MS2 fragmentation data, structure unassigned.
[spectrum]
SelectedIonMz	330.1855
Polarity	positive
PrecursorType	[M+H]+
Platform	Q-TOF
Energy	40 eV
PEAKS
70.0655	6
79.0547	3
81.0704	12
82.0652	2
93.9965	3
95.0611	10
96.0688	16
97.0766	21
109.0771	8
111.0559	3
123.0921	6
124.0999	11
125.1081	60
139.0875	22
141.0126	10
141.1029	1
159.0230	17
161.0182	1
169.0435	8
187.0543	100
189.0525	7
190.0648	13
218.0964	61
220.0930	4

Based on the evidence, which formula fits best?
C15H27N3O3S
Please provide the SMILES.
CCn1nc(C)c(S(=O)(=O)N(C)C2CCC(OC)CC2)c1C
Identified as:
1-ethyl-N-(4-methoxycyclohexyl)-N,3,5-trimethyl-1H-pyrazole-4-sulfonamide
